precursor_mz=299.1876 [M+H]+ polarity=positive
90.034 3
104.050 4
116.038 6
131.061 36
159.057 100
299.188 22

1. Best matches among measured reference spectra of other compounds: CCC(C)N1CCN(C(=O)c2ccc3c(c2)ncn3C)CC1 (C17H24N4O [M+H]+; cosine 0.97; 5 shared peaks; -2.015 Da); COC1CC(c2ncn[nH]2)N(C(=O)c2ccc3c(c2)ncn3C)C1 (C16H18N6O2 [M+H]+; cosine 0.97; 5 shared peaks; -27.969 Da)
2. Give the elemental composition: C17H22N4O
3. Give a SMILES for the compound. Cn1cnc2cc(C(=O)N3CCN4CCCCC4C3)ccc21
4. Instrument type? Bruker timsTOF Pro 2
5. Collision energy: 20/40/60 eV combined
6. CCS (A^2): 177.5
